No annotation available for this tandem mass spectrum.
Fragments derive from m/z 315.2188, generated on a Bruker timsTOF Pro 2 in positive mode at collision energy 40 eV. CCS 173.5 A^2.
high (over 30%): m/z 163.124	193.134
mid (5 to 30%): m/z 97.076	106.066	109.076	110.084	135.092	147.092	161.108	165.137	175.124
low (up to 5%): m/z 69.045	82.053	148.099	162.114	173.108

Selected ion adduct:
[M+H]+
For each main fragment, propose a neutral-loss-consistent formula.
193.134 C11H17N2O+; 163.124 C10H15N2+; 106.066 C7H8N+
State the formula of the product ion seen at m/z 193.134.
C11H17N2O+
Neutral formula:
C18H26N4O
Structure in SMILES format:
CCn1ccnc1C(NCc1cnccc1C)C1CCOCC1
